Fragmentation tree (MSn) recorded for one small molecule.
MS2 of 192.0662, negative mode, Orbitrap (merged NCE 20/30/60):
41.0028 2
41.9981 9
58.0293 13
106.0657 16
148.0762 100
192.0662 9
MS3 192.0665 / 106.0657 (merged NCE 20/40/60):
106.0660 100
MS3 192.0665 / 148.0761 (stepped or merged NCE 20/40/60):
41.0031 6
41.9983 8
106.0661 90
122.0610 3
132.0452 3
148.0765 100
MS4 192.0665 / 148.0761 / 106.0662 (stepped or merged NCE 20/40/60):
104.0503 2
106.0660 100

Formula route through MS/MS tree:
C10H10NO3-, minus C3H2O3 gives C7H8N-
C10H10NO3-, minus CO2 gives C9H10NO-, minus C2H2O gives C7H8N-
1. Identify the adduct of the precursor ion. [M-H]-
2. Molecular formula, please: C10H11NO3
3. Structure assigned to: 5-acetamido-2-methylbenzoic acid
4. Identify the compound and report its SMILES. CC(=O)Nc1ccc(C)c(C(=O)O)c1
